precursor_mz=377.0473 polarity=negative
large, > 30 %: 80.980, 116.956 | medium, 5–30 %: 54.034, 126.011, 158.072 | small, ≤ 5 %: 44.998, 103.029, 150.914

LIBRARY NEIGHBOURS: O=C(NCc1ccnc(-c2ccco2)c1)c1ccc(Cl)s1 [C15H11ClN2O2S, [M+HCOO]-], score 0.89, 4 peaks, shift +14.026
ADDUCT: [M+HCOO]-
FORMULA: C15H13ClN4OS
FRAGMENTS: 158.072 C9H8N3-; 116.956 C4H2ClS-; 80.980 C4HS-
RDBE: 11
GROUPS: amide; pyridine; thiophene; pyrazole; aryl chloride
SMILES: Cn1nc(-c2ccncc2)cc1CNC(=O)c1ccc(Cl)s1
INSTRUMENT: Orbitrap ID-X
COLLISION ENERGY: 60% (normalized)
